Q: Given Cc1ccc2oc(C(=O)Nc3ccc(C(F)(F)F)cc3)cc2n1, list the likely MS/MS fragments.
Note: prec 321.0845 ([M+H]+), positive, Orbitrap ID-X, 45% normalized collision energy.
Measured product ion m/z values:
160.039|100 C9H6NO2+,
134.060|52 C8H8NO+,
321.084|45 C16H12F3N2O2+,
143.030|26,
301.078|15 C16H11F2N2O2+,
104.049|8 C7H6N+,
159.055|5 C9H7N2O+,
106.065|5 C7H8N+
